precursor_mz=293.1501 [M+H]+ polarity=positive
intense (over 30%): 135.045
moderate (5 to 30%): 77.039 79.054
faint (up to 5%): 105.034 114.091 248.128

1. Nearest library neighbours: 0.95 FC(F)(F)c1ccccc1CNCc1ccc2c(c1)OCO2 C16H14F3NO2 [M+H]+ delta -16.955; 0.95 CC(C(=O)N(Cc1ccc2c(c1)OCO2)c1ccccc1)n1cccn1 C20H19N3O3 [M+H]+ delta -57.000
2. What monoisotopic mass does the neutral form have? 292.1423
3. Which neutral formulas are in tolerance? C15H20N2O4 (+1.8 ppm), C10H21ClN6O2 (+4.7 ppm), C15H23ClF2O (+7.8 ppm); 23 CHNOPSFCl formulas within 10 ppm
4. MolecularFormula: C15H20N2O4
5. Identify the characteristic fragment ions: 77.039 = phenyl
6. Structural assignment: COCC1(C(N)=O)CCCN1Cc1cccc2c1OCO2
7. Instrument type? Bruker timsTOF Pro 2
8. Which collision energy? 40 eV
9. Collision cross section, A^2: 163.4
